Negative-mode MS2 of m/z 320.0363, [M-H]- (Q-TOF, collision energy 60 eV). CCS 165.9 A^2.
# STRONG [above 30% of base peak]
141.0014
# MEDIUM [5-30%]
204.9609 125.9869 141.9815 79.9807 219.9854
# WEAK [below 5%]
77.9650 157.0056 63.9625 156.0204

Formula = C12H16ClNO5S
Name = (2R)-2-(4-chloro-3-methoxybenzenesulfonamido)-3-methylbutanoic acid
Smiles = COc1cc(S(=O)(=O)NC(C(=O)O)C(C)C)ccc1Cl
